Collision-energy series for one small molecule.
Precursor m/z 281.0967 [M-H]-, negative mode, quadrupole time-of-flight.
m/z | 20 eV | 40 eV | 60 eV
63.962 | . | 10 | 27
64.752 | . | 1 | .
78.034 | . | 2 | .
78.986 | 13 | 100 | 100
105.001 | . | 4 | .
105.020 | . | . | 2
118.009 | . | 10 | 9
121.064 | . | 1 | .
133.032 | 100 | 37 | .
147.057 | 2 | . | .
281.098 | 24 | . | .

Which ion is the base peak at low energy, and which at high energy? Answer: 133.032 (C5H9O2S-) and 78.986 (CH3O2S-), respectively.
Fragments: 133.032 C5H9O2S-, 118.009 C4H6O2S-, 78.986 CH3O2S-, 63.962 O2S-
Formula: C13H18N2O3S
Smiles: CC(NC(=O)C1(S(C)(=O)=O)CCC1)c1cccnc1
